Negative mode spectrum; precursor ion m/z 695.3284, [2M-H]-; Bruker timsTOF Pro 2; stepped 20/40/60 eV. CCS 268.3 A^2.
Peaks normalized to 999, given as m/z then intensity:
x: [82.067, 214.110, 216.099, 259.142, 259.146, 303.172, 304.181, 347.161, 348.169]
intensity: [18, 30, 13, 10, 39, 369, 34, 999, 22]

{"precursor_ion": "C36H47N4O10-", "fragments": "347.161 C18H23N2O5-, 303.172 C17H23N2O3-, 259.146 C15H19N2O2-", "formula": "C18H24N2O5", "rdbe": "8", "groups": "carboxylic acid, amide, benzene ring, morpholine", "smiles": "CC(C)CC(NC(=O)c1ccc(C(=O)O)cc1)C(=O)N1CCOCC1"}
